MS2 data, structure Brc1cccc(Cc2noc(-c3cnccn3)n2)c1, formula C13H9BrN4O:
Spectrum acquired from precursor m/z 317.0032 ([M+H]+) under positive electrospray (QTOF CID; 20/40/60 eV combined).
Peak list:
79.030 | 9 (C4H3N2+)
89.040 | 12 (C7H5+)
90.047 | 13 (C7H6+)
104.050 | 10
131.061 | 18 (C8H7N2+)
155.060 | 3
158.049 | 6 (C9H6N2O+)
159.056 | 14 (C9H7N2O+)
168.965 | 100 (C7H6Br+)
210.091 | 12 (C12H10N4+)
238.086 | 78 (C13H10N4O+)
317.003 | 4 (C13H10BrN4O+)
CCS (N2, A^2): 161.7
